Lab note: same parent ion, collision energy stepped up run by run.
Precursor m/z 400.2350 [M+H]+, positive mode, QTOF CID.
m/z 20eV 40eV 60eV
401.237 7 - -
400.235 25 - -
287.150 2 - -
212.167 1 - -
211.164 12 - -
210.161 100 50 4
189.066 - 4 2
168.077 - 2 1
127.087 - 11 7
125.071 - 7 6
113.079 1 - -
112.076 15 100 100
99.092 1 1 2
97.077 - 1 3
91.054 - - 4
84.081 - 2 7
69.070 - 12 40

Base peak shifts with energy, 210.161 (C11H20N3O+) first, then 112.076 (C6H10NO+) at the top of the ramp.
FRAGMENTS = 210.161 C11H20N3O+, 127.087 C6H11N2O+, 112.076 C6H10NO+, 69.070 C5H9+
FORMULA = C21H29N5O3
SMILES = COc1cc(-c2noc(CN3CCN(C(=O)N4CCCCC4)CC3)n2)ccc1C
NAME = 1-{[3-(3-methoxy-4-methylphenyl)-1,2,4-oxadiazol-5-yl]methyl}-4-(piperidine-1-carbonyl)piperazine
